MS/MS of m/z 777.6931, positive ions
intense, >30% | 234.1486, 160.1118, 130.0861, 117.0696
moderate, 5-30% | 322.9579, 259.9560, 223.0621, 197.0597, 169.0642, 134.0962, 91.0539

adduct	[M+H]+
formula	C15H11I4NO4
precursor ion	C15H12I4NO4+
diagnostic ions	91.0539 = benzyl/tropylium
smiles	NC(Cc1cc(I)c(Oc2cc(I)c(O)c(I)c2)c(I)c1)C(=O)O
name	L-thyroxine
instrument	Orbitrap ID-X, MSn scans merged into one pseudo-MS2
collision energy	NCE 20/30/40/60 merged
